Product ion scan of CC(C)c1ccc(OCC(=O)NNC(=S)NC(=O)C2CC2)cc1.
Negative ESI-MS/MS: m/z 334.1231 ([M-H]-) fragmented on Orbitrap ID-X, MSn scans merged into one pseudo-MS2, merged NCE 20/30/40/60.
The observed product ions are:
41.9983 (I=105) <CNO->
57.9751 (I=60) <CNS->
135.0812 (I=999) <C9H11O->
217.0980 (I=150)
232.1089 (I=210)
249.0692 (I=61) <C12H13N2O2S->
300.1345 (I=177)
334.1220 (I=149) <C16H20N3O3S->
